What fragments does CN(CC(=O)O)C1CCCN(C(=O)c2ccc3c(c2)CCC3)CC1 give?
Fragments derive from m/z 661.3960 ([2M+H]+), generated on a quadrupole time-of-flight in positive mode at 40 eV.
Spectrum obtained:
MZ	Relative intensity
67.988	60
160.091	60
199.159	60
242.153	343
331.201	999
CCS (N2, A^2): 244.6
